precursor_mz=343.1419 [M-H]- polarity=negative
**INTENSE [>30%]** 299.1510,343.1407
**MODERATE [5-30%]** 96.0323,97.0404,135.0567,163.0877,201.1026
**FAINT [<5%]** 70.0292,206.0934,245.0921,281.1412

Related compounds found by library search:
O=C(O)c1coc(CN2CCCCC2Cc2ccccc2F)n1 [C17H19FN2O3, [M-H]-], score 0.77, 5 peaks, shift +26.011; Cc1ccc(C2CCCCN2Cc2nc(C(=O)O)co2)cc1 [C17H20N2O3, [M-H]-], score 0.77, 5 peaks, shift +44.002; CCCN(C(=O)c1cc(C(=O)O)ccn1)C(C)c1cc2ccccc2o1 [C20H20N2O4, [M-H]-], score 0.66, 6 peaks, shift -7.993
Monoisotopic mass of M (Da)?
344.1485
Empirical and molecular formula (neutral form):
C17H20N4O4
What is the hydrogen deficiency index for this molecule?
10
What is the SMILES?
CCc1nc(C2(NC(=O)c3ccc(C(=O)O)c(C)n3)CCCC2)no1
Chemical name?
6-{[1-(5-ethyl-1,2,4-oxadiazol-3-yl)cyclopentyl]carbamoyl}-2-methylpyridine-3-carboxylic acid
Instrument:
Bruker timsTOF Pro 2
Energy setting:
20 eV
CCS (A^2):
206.3
